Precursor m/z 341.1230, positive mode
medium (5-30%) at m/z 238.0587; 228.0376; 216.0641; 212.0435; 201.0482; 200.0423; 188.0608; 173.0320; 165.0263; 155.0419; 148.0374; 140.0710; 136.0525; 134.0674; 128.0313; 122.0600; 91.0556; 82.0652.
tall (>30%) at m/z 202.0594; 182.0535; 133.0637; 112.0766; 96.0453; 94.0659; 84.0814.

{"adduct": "[M+H]+", "formula": "C15H15F3N4O2", "fragments": "212.0435 C9H5F3N3+; 202.0594 C8H7F3N3+; 165.0263 C8H3F2N2+; 140.0710 C7H10NO2+; 122.0600 C7H8NO+; 112.0766 C6H10NO+; 84.0814 C5H10N+; 82.0652 C5H8N+", "diagnostic_ions": "84.0814 = tetrahydropyridinium (piperidine type)", "smiles": "CN1CCC(C(=O)Nc2cc(C(F)(F)F)c3cn[nH]c3c2)CC1=O", "instrument": "Bruker timsTOF Pro 2", "collision_energy": "60 eV", "ccs": "181.4"}
